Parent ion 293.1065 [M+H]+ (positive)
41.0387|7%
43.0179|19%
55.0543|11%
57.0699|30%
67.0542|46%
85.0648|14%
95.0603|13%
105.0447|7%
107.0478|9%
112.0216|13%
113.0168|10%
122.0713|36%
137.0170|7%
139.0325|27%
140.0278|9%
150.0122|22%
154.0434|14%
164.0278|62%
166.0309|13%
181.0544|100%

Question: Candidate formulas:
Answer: C13H16N4O2S (-0.6 ppm), C12H18ClFN2O3 (+0.8 ppm), C11H18FN2O4P (+1.4 ppm), C10H20ClF3N2S (+1.5 ppm); 21 CHNOPSFCl formulas within 5 ppm
Question: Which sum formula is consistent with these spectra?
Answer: C13H16N4O2S
Question: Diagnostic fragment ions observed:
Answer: 57.0699 = butyl cation
Question: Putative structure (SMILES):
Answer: Cn1cc(-c2csc(NC(=O)C3CCOCC3)n2)cn1
Question: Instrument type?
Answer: Orbitrap ID-X
Question: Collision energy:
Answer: 60% (normalized)
